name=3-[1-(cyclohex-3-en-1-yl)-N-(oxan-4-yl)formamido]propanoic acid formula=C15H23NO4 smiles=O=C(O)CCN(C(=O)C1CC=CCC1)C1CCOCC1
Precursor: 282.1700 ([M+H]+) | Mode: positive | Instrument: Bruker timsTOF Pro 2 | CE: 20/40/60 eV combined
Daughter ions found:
MAJOR [above 30% of base peak]:
174.1133 [C8H16NO3+],81.0699 [C6H9+]
MODERATE [5-30%]:
79.0543 [C6H7+],282.1707 [C15H24NO4+],114.0917 [C6H12NO+],109.0648 [C7H9O+],156.1028 [C8H14NO2+],102.0551 [C4H8NO2+],264.1588 [C15H22NO3+]
MINOR [below 5%]:
70.0650 [C4H8N+],198.1147 [C10H16NO3+],77.0388 [C6H5+],180.1022 [C10H14NO2+],67.0540 [C5H7+],84.0444 [C4H6NO+],90.0548 [C3H8NO2+]
